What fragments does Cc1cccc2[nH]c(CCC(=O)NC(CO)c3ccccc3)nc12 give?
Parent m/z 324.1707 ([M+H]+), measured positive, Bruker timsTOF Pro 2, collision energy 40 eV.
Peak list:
[187.087,1.00][C11H11N2O+]  [145.077,0.78][C9H9N2+]  [103.055,0.22][C8H7+]  [159.093,0.21][C10H11N2+]  [186.103,0.14][C11H12N3+]  [121.066,0.07][C8H9O+]  [77.040,0.03][C6H5+]
Ion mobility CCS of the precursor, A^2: 183.0
